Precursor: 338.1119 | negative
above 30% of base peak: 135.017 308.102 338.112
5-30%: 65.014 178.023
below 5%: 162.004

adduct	[M-H]-
formula	C16H16F3N3O2
precursor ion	C16H15F3N3O2-
fragments	308.102 C15H13F3N3O-; 178.023 C5H3F3N3O-; 135.017 C4H2F3N2-; 65.014 C3HN2-
groups	amide; alcohol; benzene ring; pyrrolidine; pyrazole; trifluoromethyl
smiles	O=C(c1cc(C(F)(F)F)n[nH]1)N1CCC(CO)(c2ccccc2)C1
name	{3-phenyl-1-[3-(trifluoromethyl)-1H-pyrazole-5-carbonyl]pyrrolidin-3-yl}methanol
instrument	Bruker timsTOF Pro 2
collision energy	stepped 20/40/60 eV
ccs	184.6
